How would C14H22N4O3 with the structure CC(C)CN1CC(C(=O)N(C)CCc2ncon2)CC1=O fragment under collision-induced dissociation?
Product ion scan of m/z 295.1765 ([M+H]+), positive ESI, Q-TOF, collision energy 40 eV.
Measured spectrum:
(210.0886 0.18) (C9H12N3O3+)
(182.0932 0.28) (C8H12N3O2+)
(164.0826 0.04) (C8H10N3O+)
(140.1074 0.08) (C8H14NO+)
(128.0825 0.32) (C5H10N3O+)
(100.0878 0.21) (C4H10N3+)
(97.0403 0.02) (C4H5N2O+)
(86.0973 1.00) (C5H12N+)
(85.0641 0.02) (C5H9O+)
(84.0453 0.27) (C4H6NO+)
(83.0620 0.03)
